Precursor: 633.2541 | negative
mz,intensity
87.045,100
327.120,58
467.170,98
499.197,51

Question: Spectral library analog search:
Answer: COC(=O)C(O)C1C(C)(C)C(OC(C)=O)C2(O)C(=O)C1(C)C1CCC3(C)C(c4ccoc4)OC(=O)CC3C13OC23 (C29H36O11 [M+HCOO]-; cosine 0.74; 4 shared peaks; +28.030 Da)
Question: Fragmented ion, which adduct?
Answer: [M+HCOO]-
Question: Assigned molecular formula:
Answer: C31H40O11
Question: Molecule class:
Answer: Prenol lipids / Triterpenoids
Question: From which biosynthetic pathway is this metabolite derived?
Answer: Terpenoids > Triterpenoids
Question: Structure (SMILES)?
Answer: COC(=O)C(O)C1C(C)(C)C(OC(=O)C(C)C)C2(O)C(=O)C1(C)C1CCC3(C)C(c4ccoc4)OC(=O)CC3C13OC23
Question: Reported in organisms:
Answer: Swietenia humilis, Swietenia macrophylla
Question: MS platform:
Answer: Orbitrap ID-X
Question: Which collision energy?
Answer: NCE 15
